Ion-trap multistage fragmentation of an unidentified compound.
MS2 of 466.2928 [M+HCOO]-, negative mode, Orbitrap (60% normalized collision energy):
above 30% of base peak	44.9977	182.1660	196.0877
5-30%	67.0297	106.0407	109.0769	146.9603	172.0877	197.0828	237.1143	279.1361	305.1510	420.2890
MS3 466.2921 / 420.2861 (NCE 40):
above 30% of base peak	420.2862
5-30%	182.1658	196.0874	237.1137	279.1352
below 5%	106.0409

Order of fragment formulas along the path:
C25H36N7O2-, minus CH2O2 gives C24H34N7-
Suggest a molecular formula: C24H35N7
Write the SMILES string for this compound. c1(C)cc(N)c2cc(Nc3cc(C)nc(NC(C)CCCN(CC)CC)n3)ccc2n1
